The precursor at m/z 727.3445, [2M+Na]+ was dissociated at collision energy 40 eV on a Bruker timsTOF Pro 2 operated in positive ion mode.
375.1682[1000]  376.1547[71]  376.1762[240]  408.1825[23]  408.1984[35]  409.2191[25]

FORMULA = C21H24N2O3
FRAGMENTS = 375.1682 C21H24N2NaO3+
SMILES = O=C(Cc1ccc2ccccc2c1)N1CCN(C(=O)C2CCCO2)CC1
